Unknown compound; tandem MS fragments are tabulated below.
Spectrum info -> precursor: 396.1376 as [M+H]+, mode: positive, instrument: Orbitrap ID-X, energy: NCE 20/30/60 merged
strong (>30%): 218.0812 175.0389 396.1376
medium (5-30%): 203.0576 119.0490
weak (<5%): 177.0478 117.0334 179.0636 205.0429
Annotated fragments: 218.0812 C12H12NO3+, 203.0576 C11H9NO3+, 175.0389 C10H7O3+
Which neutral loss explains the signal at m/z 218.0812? C9H10N2S
Suggest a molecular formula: C21H21N3O3S
Please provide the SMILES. COc1cccc2cc(C(=O)NCCn3nc(C)c(-c4ccsc4)c3C)oc12
